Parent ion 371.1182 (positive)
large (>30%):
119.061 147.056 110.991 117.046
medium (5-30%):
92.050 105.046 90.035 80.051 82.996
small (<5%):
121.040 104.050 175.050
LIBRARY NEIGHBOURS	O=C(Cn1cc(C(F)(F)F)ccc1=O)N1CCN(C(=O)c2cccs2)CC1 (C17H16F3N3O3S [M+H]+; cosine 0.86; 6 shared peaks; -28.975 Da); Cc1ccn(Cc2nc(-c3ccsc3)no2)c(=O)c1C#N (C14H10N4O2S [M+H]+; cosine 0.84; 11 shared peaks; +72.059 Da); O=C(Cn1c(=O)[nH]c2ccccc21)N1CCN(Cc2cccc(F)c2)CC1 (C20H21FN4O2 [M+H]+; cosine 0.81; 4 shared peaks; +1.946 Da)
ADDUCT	[M+H]+
FORMULA	C18H18N4O3S
GROUPS	amide; nitrile; pyridine; piperazine; thiophene
SMILES	Cc1ccn(CC(=O)N2CCN(C(=O)c3cccs3)CC2)c(=O)c1C#N
INSTRUMENT	Bruker timsTOF Pro 2
COLLISION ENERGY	60 eV
